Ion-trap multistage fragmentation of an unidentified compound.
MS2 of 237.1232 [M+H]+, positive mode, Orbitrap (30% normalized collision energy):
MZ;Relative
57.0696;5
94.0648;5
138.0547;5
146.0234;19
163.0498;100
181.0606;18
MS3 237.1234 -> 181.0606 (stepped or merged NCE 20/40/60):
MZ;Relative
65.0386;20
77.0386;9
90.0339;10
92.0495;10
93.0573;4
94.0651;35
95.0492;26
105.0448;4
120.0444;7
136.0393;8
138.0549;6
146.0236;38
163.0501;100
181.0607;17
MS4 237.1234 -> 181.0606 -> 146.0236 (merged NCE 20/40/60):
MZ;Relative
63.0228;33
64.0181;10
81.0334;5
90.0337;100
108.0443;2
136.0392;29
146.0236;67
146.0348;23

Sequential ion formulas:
C12H17N2O3+ -(C4H8)-> C8H9N2O3+ -(H5NO)-> C8H4NO2+
Question: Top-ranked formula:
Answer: C12H16N2O3
Question: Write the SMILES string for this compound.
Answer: c1cc(NC(=O)NC(C)(C)C)cc(C(=O)O)c1
